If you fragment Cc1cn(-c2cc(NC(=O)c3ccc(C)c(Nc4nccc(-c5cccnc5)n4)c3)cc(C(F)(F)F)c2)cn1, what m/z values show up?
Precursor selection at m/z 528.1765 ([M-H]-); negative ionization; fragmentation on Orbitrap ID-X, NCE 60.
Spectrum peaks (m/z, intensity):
+++ [> 30 %]: 240.0742 [C11H9F3N3-]. ++ [5–30 %]: 171.0667 213.0635 [C10H8F3N2-] 239.0427 266.0535. + [≤ 5 %]: 81.0452 [C4H5N2-] 157.0763 193.0573 241.0583 246.0472 261.1135 [C16H13N4-].
